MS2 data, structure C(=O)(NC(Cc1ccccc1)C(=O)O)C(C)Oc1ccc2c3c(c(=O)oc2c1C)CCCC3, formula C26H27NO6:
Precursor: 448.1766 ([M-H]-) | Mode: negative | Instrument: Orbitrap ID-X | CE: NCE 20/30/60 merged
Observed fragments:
448.1770/0.05
229.0860/1.00
201.0548/0.12
